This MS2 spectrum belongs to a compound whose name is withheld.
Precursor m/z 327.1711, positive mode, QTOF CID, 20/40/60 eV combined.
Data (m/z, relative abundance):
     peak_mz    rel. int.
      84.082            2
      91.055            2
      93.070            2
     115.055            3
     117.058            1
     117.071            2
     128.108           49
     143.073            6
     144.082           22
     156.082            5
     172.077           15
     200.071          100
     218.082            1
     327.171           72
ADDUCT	[M+NH4]+
NEUTRAL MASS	309.1365
FORMULA	C19H19NO3
GROUPS	carboxylic acid; amide; benzene ring
SMILES	C(C(=O)Nc1cccc(C)c1)C1(C(=O)O)Cc2ccccc2C1
NAME	2-{[(3-methylphenyl)carbamoyl]methyl}-2,3-dihydro-1H-indene-2-carboxylic acid
